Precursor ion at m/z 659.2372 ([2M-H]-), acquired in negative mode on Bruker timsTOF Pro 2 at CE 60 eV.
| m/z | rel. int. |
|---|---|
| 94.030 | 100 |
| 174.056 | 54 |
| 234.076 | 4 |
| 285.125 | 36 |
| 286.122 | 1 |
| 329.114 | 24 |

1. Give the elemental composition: C17H18N2O5
2. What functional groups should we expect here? carboxylic acid, amide, pyridine, piperidine, furan
3. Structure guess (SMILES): C1(C(=O)O)CCCN(C(=O)c2ccc(Cn3ccccc3=O)o2)C1
